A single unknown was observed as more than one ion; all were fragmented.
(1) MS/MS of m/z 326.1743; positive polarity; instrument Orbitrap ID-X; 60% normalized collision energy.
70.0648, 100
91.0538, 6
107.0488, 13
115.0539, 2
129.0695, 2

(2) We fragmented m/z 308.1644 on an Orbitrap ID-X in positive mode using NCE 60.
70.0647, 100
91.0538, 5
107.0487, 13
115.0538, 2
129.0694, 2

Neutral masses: 325.1670 from 326.1743 as [M+H]+; 325.1677 from 308.1644 as [M+H-H2O]+.
What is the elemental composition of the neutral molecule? C20H23NO3. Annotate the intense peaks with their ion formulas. from the [M+H-H2O]+ precursor, 107.0487 C7H7O+, 91.0538 C7H7+, 70.0647 C4H8N+. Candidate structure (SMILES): O=C(Cc1ccc(O)cc1)N1CCCC1CC(O)c1ccccc1.
